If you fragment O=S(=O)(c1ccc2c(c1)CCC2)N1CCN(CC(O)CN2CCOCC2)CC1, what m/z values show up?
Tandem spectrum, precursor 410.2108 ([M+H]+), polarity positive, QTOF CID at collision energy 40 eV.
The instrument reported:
#Peak m/z	I(rel)	ion
97.0764	6	C5H9N2+
100.0761	35	C5H10NO+
125.1078	3	C7H13N2+
144.1025	100	C7H14NO2+
279.1165	41	C14H19N2O2S+
281.1150	3
323.1425	76	C16H23N2O3S+
325.1419	8
410.2094	6	C20H32N3O4S+
CCS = 196.0
